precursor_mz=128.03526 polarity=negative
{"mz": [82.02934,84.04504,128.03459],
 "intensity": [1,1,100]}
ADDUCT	[M-H]-
NEUTRAL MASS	129.0426
CANDIDATE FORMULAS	C5H7NO3 (-0.4 ppm)
FORMULA	C5H7NO3
PRECURSOR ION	C5H6NO3-
CLASS	Amino acids, peptides, and analogues
NP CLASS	Amino acids and Peptides / Small peptides / Aminoacids
SMILES	O=C1CCC(C(=O)O)N1
NAME	L-Pyroglutamic acid
REPORTED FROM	Caenorhabditis elegans, Panax ginseng, Homo sapiens, Solanum tuberosum, among others
INSTRUMENT	Orbitrap ID-X
COLLISION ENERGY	NCE 20%
